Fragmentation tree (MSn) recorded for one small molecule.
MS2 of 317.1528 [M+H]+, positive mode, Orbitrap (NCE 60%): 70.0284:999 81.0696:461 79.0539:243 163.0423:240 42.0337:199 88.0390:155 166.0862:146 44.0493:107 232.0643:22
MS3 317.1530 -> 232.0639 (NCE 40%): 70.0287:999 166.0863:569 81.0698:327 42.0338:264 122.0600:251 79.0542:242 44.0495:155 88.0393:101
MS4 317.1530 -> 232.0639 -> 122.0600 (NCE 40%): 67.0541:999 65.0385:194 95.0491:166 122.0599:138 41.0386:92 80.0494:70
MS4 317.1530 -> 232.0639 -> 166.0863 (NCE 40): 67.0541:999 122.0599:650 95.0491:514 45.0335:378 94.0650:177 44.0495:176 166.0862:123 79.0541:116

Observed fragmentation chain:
C14H25N2O4S+ -(C5H11N)-> C9H14NO4S+ -(C2H6O3S)-> C7H8NO+
C14H25N2O4S+ -(C5H11N)-> C9H14NO4S+ -(H2O2S)-> C9H12NO2+
Formula	C14H24N2O4S
Smiles	CC(C)=CCNC(=O)N1CCOC2(CCS(=O)(=O)CC2)C1
